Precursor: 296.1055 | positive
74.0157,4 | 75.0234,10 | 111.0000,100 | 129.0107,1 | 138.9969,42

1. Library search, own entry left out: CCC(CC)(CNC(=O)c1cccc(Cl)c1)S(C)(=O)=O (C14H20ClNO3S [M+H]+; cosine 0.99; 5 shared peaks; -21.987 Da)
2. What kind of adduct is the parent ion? [M+H]+
3. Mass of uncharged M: 295.0975
4. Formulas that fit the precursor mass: C10H15F2N3O5 (+0.8 ppm), C11H19F2N3S2 (-2.1 ppm), C15H18ClNO3 (+2.4 ppm), C13H14F5NO (-4.5 ppm), C10H18ClF4NO2 (+6.8 ppm); 36 CHNOPSFCl formulas within 10 ppm
5. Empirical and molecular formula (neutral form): C15H18ClNO3
6. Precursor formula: C15H19ClNO3+
7. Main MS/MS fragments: 111.0000 C6H4Cl+, 75.0234 C6H3+, 74.0157 C6H2+
8. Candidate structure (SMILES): O=C(O)CCC1CCCN(C(=O)c2ccc(Cl)cc2)C1
9. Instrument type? Bruker timsTOF Pro 2
10. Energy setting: 60 eV
11. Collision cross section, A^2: 164.6
